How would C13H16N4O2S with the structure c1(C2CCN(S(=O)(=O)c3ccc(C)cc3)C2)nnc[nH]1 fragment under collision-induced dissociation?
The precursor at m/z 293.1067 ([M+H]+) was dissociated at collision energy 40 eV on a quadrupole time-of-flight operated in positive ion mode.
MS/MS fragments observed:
mz,intensity
68.0501,24
70.0402,56
91.0544,999
96.0560,282
108.0561,25
110.0592,171
110.0714,41
137.0825,248
155.0169,68
